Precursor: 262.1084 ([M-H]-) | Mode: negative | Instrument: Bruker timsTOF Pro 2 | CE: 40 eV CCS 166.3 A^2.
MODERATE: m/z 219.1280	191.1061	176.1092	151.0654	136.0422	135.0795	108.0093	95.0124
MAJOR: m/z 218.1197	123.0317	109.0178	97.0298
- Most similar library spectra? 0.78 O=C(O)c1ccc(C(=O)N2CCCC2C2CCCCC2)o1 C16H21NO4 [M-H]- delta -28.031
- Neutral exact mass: 263.1158
- What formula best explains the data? C14H17NO4
- Determine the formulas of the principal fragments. 218.1197 C13H16NO2-, 123.0317 C6H5NO2-, 109.0178 C5H3NO2-
- What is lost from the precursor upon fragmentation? CO2 (carbon dioxide) to 218.1197
- Give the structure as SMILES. c1(C(=O)O)ccc(C(=O)N2CCCC3CCCC32)o1
- Compound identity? 5-{octahydro-1H-cyclopenta[b]pyridine-1-carbonyl}furan-2-carboxylic acid
